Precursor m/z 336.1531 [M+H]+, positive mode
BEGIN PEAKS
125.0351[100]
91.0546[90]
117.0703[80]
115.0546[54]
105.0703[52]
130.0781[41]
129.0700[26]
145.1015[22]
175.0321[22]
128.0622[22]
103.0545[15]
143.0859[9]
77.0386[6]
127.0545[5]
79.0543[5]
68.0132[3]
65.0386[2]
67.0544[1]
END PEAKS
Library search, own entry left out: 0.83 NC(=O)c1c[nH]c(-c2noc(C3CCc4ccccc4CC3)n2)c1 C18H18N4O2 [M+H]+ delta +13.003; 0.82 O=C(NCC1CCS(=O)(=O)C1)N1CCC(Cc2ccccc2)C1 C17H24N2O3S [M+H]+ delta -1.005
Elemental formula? C17H19F2N3O2
Fragment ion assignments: 125.0351 C5H5N2O2+; 117.0703 C9H9+; 115.0546 C9H7+; 105.0703 C8H9+; 91.0546 C7H7+
Which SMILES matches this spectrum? Cn1nc(C(=O)NCC2CCCc3ccccc32)cc1OC(F)F
Which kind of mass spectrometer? Bruker timsTOF Pro 2
Which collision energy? 60 eV
Collision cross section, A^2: 174.1
